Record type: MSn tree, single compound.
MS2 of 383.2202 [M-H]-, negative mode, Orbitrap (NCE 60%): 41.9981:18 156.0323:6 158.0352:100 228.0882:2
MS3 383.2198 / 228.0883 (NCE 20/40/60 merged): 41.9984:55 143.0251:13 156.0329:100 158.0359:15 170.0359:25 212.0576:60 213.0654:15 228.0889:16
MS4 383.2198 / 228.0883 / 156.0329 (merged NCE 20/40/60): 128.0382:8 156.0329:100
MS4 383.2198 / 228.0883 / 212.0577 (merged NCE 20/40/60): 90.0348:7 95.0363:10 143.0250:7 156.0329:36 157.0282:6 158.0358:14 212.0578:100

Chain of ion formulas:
C20H27N6O2-, minus C9H17NO gives C11H10N5O-, minus CH4 gives C10H6N5O-
1. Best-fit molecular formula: C20H28N6O2
2. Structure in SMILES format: CN(C)c1ncn(-c2cccc(NC(=O)N3CCC(C4CCOCC4)C3)c2)n1
